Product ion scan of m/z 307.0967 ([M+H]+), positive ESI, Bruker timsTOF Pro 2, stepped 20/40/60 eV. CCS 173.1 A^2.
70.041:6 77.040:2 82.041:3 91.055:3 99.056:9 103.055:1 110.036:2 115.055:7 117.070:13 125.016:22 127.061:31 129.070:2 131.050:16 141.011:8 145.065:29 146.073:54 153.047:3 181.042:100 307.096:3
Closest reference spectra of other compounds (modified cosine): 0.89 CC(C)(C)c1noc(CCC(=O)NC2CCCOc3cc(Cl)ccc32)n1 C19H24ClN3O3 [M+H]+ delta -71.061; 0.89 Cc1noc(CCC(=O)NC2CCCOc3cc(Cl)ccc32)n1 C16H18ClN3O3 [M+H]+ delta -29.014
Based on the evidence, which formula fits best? C14H15ClN4O2
Note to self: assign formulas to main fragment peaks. 181.042 C10H10ClO+; 145.065 C10H9O+; 141.011 C7H6ClO+; 131.050 C9H7O+; 127.061 C4H7N4O+; 125.016 C7H6Cl+; 117.070 C9H9+; 115.055 C9H7+
Which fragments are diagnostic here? 125.016 = chlorobenzyl; 91.055 = benzyl/tropylium
Canonical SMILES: O=C(Cn1ccnn1)NC1CCCOc2c(Cl)cccc21
